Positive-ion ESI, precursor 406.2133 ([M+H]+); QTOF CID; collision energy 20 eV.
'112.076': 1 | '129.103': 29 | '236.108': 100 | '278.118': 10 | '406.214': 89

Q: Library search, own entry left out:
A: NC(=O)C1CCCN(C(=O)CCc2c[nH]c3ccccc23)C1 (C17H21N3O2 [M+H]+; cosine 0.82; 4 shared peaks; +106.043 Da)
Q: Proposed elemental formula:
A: C24H27N3O3
Q: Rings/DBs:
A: 13
Q: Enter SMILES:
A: COc1ccc(-c2[nH]c3ccccc3c2CCC(=O)N2CCCC(C(N)=O)C2)cc1
